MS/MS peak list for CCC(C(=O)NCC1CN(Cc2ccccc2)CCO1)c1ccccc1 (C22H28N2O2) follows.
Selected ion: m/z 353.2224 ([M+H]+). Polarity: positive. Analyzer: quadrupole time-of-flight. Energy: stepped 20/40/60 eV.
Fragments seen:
30-100% at m/z 353.223; 91.055.
5-30% at m/z 207.150; 190.123; 119.087.
0-5% at m/z 98.061.
